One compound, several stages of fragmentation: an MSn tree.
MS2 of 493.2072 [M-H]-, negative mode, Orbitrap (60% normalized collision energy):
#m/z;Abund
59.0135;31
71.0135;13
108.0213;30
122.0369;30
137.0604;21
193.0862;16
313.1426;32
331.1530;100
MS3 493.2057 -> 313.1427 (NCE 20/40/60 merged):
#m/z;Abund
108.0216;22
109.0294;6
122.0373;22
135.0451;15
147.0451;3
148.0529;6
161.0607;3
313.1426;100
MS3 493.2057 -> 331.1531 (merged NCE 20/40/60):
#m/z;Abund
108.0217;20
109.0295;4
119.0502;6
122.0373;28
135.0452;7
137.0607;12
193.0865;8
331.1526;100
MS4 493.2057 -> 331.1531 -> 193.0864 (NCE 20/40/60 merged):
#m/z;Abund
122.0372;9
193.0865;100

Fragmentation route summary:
C25H33O10- -(C6H12O6)-> C19H21O4-
C25H33O10- -(C6H10O5)-> C19H23O5- -(C8H10O2)-> C11H13O3-
Which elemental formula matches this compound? C25H34O10. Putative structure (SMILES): C1(O)C(OC(CCCCc2ccc(O)c(O)c2)CCc2ccc(O)c(O)c2)OC(CO)C(O)C1O. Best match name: Rubranoside A. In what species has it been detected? Alnus hirsuta, Alnus firma and others.
